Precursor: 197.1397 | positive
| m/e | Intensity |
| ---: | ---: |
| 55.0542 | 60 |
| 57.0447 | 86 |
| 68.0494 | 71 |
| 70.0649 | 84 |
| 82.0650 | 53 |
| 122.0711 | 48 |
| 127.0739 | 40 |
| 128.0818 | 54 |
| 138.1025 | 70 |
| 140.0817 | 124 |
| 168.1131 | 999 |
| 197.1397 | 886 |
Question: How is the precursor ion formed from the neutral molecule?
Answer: [M+H]+
Question: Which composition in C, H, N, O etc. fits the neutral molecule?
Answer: C9H16N4O
Question: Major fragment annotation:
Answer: 168.1131 C8H14N3O+; 140.0817 C6H10N3O+; 70.0649 C4H8N+
Question: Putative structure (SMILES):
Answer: Cn1c(CO)nnc1C1CCCNC1
Question: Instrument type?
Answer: Orbitrap ID-X, MSn scans merged into one pseudo-MS2
Question: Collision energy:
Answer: merged NCE 20/30/40/45/60
